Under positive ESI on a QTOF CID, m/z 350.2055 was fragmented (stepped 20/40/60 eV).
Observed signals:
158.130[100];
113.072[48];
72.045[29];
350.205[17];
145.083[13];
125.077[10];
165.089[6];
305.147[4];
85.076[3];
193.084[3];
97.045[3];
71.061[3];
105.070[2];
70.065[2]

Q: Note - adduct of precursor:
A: [M+H]+
Q: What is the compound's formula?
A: C16H26F3N3O2
Q: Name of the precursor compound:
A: N,N-dimethyl-4-{2-[4-(trifluoromethyl)cyclohexyl]acetyl}piperazine-1-carboxamide
Q: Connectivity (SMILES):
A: CN(C)C(=O)N1CCN(C(=O)CC2CCC(C(F)(F)F)CC2)CC1
